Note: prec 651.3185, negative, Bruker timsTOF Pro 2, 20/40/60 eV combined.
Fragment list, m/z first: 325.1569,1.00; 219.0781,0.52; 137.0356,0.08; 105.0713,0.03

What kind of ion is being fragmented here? [2M-H]-. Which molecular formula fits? C19H22N2O3. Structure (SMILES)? C1CN(C(=O)c2cc[nH]c(=O)c2)CCC1(O)Cc1cccc(C)c1.
